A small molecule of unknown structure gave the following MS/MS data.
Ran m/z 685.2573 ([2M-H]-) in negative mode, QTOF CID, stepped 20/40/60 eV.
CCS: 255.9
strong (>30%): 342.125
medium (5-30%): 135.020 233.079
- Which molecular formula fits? C18H18FN3O3
- Does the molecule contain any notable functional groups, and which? amide; lactam; benzene ring; pyridine; aryl fluoride
- Which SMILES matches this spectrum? CC1(C(=O)Nc2ccc(=O)n(Cc3cccc(F)c3)c2)CCC(=O)N1
